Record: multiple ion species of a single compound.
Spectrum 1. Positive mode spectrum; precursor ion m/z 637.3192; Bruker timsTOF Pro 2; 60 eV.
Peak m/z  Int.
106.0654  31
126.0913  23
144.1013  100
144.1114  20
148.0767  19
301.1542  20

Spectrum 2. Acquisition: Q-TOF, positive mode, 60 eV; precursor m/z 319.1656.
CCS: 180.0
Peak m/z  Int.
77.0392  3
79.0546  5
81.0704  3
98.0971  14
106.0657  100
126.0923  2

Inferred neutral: 318.1560 from 637.3192 as [2M+H]+; 318.1583 from 319.1656 as [M+H]+
- What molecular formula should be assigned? C17H22N2O4
- Base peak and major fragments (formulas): from the [2M+H]+ precursor, 301.1542 C17H21N2O3+; 148.0767 C9H10NO+; 144.1013 C7H14NO2+; 126.0913 C7H12NO+; 106.0654 C7H8N+
- Predicted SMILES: CC(=O)Nc1ccc(CC(=O)N2CC(C(=O)O)CCC2C)cc1
- What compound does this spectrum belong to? 1-[2-(4-acetamidophenyl)acetyl]-6-methylpiperidine-3-carboxylic acid
